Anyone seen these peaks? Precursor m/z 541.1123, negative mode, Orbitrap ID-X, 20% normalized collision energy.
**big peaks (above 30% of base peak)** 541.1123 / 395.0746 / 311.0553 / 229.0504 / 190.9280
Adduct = [M-H]-
Formula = C30H22O10
Class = Phenylpropanoids and polyketides > Flavonoids > Biflavonoids and polyflavonoids
Np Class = Shikimates and Phenylpropanoids; Flavonoids
Smiles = O=C1CC(c2ccc(O)cc2)Oc2cc(O)c(-c3c(O)cc(O)c4c3OC(c3ccc(O)cc3)CC4=O)c(O)c21
Name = Rhusflavone
Main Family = Anacardiaceae
